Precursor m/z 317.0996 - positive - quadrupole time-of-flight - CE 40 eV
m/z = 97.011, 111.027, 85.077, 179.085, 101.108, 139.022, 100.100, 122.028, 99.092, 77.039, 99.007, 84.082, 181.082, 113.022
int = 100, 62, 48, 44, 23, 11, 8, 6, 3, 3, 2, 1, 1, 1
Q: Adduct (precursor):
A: [M+H]+
Q: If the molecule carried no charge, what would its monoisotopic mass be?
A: 316.0915
Q: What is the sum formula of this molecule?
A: C13H20N2O3S2
Q: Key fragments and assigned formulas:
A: 179.085 C6H15N2O2S+, 139.022 C7H7OS+, 122.028 C3H8NO2S+, 111.027 C6H7S+, 101.108 C5H13N2+, 100.100 C5H12N2+, 99.092 C5H11N2+, 97.011 C5H5S+
Q: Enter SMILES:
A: CC1CN(C(=O)CCc2ccsc2)CCN1S(C)(=O)=O
